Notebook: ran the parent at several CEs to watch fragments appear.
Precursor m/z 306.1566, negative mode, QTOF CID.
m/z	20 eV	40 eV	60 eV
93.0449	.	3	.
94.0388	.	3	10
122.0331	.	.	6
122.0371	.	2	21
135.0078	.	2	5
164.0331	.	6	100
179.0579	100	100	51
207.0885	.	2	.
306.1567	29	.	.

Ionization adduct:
[M-H]-
Assign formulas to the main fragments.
179.0579 C7H7N4O2-
From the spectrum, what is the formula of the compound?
C14H21N5O3
Proper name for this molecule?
N-tert-butyl-2-(1,3-dimethyl-2,6-dioxo-2,3,6,7-tetrahydro-1H-purin-7-yl)propanamide
Structure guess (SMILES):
CC(C(=O)NC(C)(C)C)n1cnc2c1c(=O)n(C)c(=O)n2C
